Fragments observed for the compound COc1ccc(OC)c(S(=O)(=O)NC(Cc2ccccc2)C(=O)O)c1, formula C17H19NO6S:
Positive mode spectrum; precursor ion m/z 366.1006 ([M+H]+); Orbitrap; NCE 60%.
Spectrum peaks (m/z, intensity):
{{53.0383, 9}, {77.0382, 14} (C6H5+), {79.0538, 35} (C6H7+), {81.0695, 12} (C6H9+), {92.0253, 17} (C6H4O+), {94.0409, 21} (C6H6O+), {95.0487, 55} (C6H7O+), {103.0538, 22} (C8H7+), {107.0487, 9} (C7H7O+), {109.0644, 43} (C7H9O+), {119.0725, 25} (C8H9N+), {120.0803, 100} (C8H10N+), {125.0592, 43} (C7H9O2+), {146.0231, 6}}
